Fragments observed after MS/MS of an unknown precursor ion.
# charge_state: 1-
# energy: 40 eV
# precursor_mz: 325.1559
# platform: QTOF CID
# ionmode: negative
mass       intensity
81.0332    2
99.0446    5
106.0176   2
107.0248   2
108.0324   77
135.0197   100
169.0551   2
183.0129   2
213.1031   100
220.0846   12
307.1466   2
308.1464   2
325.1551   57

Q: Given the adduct [M-H]-, what is the neutral mass? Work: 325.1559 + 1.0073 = 326.1632 Da.
Against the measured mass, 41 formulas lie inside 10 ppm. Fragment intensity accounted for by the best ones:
C19H22N2O3 +0.4 ppm, 96%
C13H23N6O2P +3.6 ppm, 97%
C12H19FN8O2 +5.1 ppm, 93%
C11H27ClN6OS -7.3 ppm, 71%
Tied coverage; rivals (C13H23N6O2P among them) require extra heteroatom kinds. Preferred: C19H22N2O3, +0.4 ppm, RDBE 10.
Working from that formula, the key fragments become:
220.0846 C11H12N2O3-, loss of C8H9
213.1031 C13H13N2O-, loss of C6H8O2
135.0197 C6H3N2O2-, loss of C13H18O
108.0324 C5H4N2O-, loss of C14H17O2
99.0446 C5H7O2-, loss of C14H14N2O
Matched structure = N-[6-(3,4-dimethylphenoxy)pyridin-3-yl]oxane-3-carboxamide, C19H22N2O3, Cc1ccc(Oc2ccc(NC(=O)C3CCCOC3)cn2)cc1C
